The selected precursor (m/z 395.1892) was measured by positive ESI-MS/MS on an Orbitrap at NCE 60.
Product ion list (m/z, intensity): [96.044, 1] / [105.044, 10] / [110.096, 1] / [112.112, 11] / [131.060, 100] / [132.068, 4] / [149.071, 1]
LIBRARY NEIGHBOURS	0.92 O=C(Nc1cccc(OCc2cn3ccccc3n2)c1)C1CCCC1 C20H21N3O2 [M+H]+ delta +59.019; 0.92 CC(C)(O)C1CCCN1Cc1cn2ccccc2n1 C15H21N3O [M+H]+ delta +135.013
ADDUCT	[M+H]+
NEUTRAL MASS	394.1827
CANDIDATE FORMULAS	C19H32F2O2S2 (+1.9 ppm), C22H26N4OS (-2.1 ppm), C15H28F5N2O2P (+2.7 ppm), C22H31FOS2 (+4.8 ppm); 45 CHNOPSFCl formulas within 5 ppm
FORMULA	C22H26N4OS
GROUPS	amide; tertiary amine; thioether; benzene ring; pyridine; piperidine; imidazole
SMILES	CN1CCC(CNC(=O)c2ccccc2SCc2cn3ccccc3n2)CC1
